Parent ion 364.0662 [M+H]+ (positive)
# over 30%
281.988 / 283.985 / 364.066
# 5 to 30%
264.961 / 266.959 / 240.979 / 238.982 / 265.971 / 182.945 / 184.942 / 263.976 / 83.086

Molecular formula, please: C16H18BrN3O2. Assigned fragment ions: 281.988 C10H9BrN3O2+, 264.961 C10H6BrN2O2+, 263.976 C10H7BrN3O+, 238.982 C9H8BrN2O+, 83.086 C6H11+. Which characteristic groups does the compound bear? amide, benzene ring, aryl bromide. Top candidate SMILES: O=C(Cc1noc(-c2ccccc2Br)n1)NC1CCCCC1. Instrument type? Bruker timsTOF Pro 2. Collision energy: 20 eV. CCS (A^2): 179.4.
